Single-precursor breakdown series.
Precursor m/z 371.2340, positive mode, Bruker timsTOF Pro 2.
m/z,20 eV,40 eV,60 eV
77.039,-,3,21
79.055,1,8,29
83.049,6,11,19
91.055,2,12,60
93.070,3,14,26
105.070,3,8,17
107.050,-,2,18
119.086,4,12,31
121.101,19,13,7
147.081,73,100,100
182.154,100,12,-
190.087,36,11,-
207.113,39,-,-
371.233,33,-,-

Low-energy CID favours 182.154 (C11H20NO+), whereas high-energy CID favours 147.081 (C10H11O+).
Q: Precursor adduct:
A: [M+H]+
Q: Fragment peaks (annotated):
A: 207.113 C11H15N2O2+; 190.087 C11H12NO2+; 182.154 C11H20NO+; 147.081 C10H11O+; 121.101 C9H13+; 119.086 C9H11+; 107.050 C7H7O+; 105.070 C8H9+
Q: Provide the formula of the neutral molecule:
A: C22H30N2O3
Q: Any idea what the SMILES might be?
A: O=C(NCCc1ccc2c(c1)CCO2)N1CC2(CCC2)C1C1CCOCC1
